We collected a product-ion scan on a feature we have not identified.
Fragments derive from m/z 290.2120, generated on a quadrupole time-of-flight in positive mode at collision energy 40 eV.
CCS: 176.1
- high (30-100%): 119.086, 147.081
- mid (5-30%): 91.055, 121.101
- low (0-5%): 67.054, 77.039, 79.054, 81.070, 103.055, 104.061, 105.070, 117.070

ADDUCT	[M+H]+
FORMULA	C18H27NO2
SMILES	Cc1cc(C)c(C(=O)NCCC2CCOC(C)C2)c(C)c1
